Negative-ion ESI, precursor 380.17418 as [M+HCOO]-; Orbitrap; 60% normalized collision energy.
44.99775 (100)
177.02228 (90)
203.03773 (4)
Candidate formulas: C18H26ClN3O (-1.4 ppm), C15H29NO5S (-2.0 ppm), C16H30FNOS2 (+2.1 ppm), C11H22F5N5O (+4.6 ppm); 15 CHNOPSFCl formulas within 5 ppm
Proposed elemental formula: C18H26ClN3O
To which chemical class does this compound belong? Organoheterocyclic compounds > Quinolines and derivatives > Aminoquinolines and derivatives
What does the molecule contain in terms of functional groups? alcohol, tertiary amine, benzene ring, pyridine, aryl chloride
Which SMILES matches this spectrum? C(O)CN(CC)CCCC(C)Nc1ccnc2cc(Cl)ccc12
Exam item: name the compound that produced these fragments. Hydroxychloroquine
